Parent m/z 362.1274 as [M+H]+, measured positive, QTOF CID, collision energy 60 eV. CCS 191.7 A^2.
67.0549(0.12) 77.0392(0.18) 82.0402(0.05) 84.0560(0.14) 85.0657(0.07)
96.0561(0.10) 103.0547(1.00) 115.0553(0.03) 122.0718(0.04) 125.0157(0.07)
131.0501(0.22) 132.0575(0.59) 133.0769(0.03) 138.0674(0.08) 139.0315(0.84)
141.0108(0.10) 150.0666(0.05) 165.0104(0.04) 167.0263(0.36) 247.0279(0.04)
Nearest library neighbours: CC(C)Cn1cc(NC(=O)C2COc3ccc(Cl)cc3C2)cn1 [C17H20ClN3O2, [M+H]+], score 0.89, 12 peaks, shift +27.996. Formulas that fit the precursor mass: C12H24FNO8S (-1.5 ppm), C18H20ClN3O3 (+2.2 ppm), C16H16F5N3O (-3.4 ppm), C11H22F3N5OS2 (-4.6 ppm); 89 CHNOPSFCl formulas within 10 ppm. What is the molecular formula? C18H20ClN3O3. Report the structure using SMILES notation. O=C(Nc1cnn(CC2CCCO2)c1)C1COc2ccc(Cl)cc2C1. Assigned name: 6-chloro-N-{1-[(oxolan-2-yl)methyl]-1H-pyrazol-4-yl}-3,4-dihydro-2H-1-benzopyran-3-carboxamide.
